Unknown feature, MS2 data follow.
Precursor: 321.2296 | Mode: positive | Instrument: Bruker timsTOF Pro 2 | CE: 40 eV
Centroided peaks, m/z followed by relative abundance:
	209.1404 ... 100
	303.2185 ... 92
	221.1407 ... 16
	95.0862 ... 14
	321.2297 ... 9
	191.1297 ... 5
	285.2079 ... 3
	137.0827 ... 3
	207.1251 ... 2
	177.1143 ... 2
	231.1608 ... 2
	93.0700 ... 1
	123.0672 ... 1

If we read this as [M+H]+, the neutral should be 321.2296 - 1.0073 = 320.2223 Da.
Filtering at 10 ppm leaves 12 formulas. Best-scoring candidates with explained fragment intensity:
C15H33N2O3P -1.7 ppm, 99%
C16H33ClN2O2 -2.3 ppm, 93%
C17H28N4O2 +3.4 ppm, 99%
C17H36OS2 +4.9 ppm, 88%
C16H32O6 +7.6 ppm, 93%
Tie-break: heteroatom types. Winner C17H28N4O2 (+3.4 ppm, RDBE 6); runner-up C15H33N2O3P needs more element kinds.
Fragment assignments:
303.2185 C17H27N4O+, loss of water (H2O)
221.1407 C11H17N4O+, loss of C6H12O
209.1404 C10H17N4O+, loss of C7H12O
191.1297 C10H15N4+, loss of C7H14O2
95.0862 C7H11+, loss of C10H18N4O2
ID: OCC1CCCN(c2cc(NCC3(O)CCCCC3)ncn2)C1  FORMULA: C17H28N4O2
